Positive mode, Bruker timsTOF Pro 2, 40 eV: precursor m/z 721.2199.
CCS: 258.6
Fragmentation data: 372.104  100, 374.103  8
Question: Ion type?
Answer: [2M+Na]+
Question: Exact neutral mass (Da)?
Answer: 349.1148
Question: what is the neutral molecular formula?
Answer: C18H20FNO3S
